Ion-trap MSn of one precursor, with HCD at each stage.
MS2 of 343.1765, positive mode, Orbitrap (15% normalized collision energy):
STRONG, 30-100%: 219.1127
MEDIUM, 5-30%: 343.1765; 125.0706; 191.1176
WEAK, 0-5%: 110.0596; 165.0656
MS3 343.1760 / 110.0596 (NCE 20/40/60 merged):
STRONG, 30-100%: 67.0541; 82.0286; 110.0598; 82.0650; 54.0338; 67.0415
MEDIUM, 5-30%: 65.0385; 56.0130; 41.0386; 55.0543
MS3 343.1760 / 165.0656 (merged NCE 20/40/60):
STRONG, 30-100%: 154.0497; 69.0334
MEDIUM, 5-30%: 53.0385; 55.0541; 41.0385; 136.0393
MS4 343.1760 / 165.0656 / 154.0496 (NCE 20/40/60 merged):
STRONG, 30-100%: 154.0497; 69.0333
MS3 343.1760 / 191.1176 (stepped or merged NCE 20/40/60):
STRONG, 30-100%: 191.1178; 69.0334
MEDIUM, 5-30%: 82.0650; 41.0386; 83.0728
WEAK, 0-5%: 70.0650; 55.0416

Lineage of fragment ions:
C18H23N4O3+, minus C12H15N3O2 gives C6H8NO+
C18H23N4O3+, minus C10H14N2O gives C8H9N2O2+
C18H23N4O3+, minus C7H8N2O2 gives C11H15N2O+
Question: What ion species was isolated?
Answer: [M+H]+
Question: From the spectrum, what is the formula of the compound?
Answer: C18H22N4O3
Question: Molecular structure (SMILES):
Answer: Cc1cc(C)nc(OC2CCCN(C(=O)c3cc(C4CC4)on3)C2)n1
